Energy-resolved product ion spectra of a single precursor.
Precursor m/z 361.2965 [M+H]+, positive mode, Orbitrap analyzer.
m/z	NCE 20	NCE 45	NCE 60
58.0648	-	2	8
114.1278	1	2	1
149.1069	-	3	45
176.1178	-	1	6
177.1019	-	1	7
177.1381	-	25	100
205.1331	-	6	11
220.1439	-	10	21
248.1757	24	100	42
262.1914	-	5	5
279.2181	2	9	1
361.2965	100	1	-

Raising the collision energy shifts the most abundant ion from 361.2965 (C21H37N4O+) to 177.1381 (C11H17N2+).
Which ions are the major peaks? 248.1757 C14H22N3O+; 220.1439 C12H18N3O+; 205.1331 C12H17N2O+; 177.1381 C11H17N2+; 149.1069 C9H13N2+
Formula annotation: C21H36N4O
Elucidated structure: CCN(CC)c1cc(CCC(=O)NCCN(C)C2CCCCC2)ccn1
